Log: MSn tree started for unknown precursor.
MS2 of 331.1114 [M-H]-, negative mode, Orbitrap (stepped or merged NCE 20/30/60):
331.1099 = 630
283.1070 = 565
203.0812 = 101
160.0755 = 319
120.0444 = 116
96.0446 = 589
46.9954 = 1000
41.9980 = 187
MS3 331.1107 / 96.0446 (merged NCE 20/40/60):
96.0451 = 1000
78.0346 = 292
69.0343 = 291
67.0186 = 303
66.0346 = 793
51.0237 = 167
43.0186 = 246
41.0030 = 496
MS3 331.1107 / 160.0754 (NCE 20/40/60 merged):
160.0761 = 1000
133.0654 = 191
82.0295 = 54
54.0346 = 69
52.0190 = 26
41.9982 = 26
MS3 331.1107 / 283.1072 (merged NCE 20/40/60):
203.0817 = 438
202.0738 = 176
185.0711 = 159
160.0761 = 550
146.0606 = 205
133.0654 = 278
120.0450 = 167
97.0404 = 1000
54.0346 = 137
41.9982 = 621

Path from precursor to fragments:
C17H19N2O3S-, minus C12H13NO2S gives C5H6NO-
C17H19N2O3S-, minus CH4S gives C16H15N2O3-
{"formula": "C17H20N2O3S", "smiles": "CSCCC(NC(=O)c1ccccc1)C(=O)NCc1ccco1", "name": "N-[1-{[(2-furylmethyl)amino]carbonyl}-3-(methylsulfanyl)propyl]benzamide"}
